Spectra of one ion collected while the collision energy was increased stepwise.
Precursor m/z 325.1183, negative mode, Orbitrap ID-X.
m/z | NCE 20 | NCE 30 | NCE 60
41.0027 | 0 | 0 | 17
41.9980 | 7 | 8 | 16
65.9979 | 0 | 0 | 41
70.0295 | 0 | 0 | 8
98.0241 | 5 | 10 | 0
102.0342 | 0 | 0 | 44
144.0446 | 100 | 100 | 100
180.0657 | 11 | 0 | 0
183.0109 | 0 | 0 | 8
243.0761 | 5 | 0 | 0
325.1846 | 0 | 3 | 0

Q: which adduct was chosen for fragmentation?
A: [M-H]-
Q: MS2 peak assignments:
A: 180.0657 C9H10NO3-; 144.0446 C9H6NO-; 102.0342 C7H4N-; 65.9979 C3NO-; 41.9980 CNO-; 41.0027 C2HO-
Q: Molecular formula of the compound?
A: C18H18N2O4
Q: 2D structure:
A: CC(O)(CNC(=O)c1cc(-c2ccccc2)on1)Cc1ccco1
